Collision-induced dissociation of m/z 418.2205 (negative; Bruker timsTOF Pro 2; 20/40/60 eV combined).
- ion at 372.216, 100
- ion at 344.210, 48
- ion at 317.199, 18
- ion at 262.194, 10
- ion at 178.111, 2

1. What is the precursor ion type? [M+HCOO]-
2. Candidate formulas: C14H32FN3O7 (-0.4 ppm), C18H27N7O2 (-0.9 ppm), C15H33F2N3O3S (+3.3 ppm), C19H36NO2PS (+5.0 ppm), C11H32N7O5P (+5.5 ppm); 39 CHNOPSFCl formulas within 10 ppm
3. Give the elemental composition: C18H27N7O2
4. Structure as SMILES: C1CCN(C(=O)Cn2cnnn2)CC1Cc1nc(C2CCCCCC2)no1
5. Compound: 1-{3-[(3-cycloheptyl-1,2,4-oxadiazol-5-yl)methyl]piperidin-1-yl}-2-(1H-1,2,3,4-tetrazol-1-yl)ethan-1-one
